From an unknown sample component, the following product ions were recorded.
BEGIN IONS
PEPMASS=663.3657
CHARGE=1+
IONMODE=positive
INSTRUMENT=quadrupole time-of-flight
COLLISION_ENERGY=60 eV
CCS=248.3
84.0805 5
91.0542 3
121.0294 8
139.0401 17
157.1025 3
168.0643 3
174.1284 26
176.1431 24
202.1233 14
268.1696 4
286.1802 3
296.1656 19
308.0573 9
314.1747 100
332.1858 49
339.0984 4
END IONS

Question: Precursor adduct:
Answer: [2M+H]+
Question: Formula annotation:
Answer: C19H25NO4
Question: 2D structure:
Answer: O=C(C1=CC(O)C(O)C(O)C1)N1CCCCC1Cc1ccccc1
